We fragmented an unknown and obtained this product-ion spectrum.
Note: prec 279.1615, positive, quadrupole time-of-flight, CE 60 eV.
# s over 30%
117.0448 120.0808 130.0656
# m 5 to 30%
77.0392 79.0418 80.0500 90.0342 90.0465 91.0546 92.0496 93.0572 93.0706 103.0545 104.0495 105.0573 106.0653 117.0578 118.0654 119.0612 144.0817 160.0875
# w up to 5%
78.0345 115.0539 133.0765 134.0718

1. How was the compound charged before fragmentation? [M+H]+
2. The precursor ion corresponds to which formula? C17H19N4+
3. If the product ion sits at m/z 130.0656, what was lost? C8H11N3
4. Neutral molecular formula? C17H18N4
5. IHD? 11
6. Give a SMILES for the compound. Cc1nc(N2CCCC(c3ccncc3)C2)ccc1C#N
7. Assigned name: 2-methyl-6-[3-(pyridin-4-yl)piperidin-1-yl]pyridine-3-carbonitrile
